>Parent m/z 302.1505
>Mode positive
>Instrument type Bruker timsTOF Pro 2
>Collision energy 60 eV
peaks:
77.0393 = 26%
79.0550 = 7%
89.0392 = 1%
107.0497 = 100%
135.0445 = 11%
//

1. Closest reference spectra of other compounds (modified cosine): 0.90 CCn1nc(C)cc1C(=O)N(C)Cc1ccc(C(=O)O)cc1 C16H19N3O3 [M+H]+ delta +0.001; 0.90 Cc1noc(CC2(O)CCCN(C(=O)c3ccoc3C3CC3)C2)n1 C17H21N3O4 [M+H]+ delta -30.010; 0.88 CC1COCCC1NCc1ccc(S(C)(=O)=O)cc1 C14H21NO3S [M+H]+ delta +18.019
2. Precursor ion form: [M+H]+
3. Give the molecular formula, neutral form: C16H19N3O3
4. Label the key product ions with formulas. 135.0445 C8H7O2+, 107.0497 C7H7O+, 79.0550 C6H7+, 77.0393 C6H5+
5. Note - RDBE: 9
6. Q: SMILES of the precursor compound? C(=O)(O)c1ccc(CN2CCCC(c3nc(C)no3)C2)cc1
